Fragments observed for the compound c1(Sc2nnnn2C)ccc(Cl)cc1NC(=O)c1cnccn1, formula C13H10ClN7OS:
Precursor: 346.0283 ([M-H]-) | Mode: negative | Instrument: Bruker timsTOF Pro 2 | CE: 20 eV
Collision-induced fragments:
167.968 : 6 (C7H3ClNS-),
183.963 : 100 (C7H3ClNOS-),
196.995 : 70,
245.989 : 5 (C11H5ClN3S-),
262.992 : 3,
264.000 : 15 (C11H7ClN3OS-),
288.994 : 2,
346.028 : 40 (C13H9ClN7OS-)
